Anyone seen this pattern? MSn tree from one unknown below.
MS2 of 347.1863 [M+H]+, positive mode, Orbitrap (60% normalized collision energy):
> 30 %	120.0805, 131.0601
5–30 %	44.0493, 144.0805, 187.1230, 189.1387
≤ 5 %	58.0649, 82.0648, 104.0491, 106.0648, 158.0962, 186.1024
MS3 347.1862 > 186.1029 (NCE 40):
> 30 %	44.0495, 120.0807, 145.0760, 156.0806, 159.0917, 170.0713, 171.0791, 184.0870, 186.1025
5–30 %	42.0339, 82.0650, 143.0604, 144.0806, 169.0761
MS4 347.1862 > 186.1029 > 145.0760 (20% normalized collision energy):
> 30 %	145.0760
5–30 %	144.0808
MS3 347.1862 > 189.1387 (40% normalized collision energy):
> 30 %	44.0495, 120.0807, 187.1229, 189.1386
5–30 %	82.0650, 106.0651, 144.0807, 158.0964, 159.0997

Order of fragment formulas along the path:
C21H23N4O+ -(C10H11NO)-> C11H12N3+ -(C2H3N)-> C9H9N2+
C21H23N4O+ -(C9H6N2O)-> C12H17N2+
formula: C21H22N4O
smiles: O=C(Cc1ccc2[nH]ncc2c1)N1CC2CN(c3ccccc3)CC2C1
